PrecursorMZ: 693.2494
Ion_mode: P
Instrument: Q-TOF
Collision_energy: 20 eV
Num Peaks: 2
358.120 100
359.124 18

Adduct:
[2M+Na]+
Suggest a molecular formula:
C16H21N3O3S
